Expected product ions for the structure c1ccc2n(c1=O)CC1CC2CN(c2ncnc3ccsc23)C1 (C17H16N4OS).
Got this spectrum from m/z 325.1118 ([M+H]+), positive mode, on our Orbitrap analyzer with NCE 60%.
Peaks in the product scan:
mass/charge	44.049	117.057	132.081	135.001	137.017	142.065	151.032	160.076	164.028	166.043	174.091	178.043	325.112
abundance	7	5	9	5	2	6	3	93	6	7	2	100	14
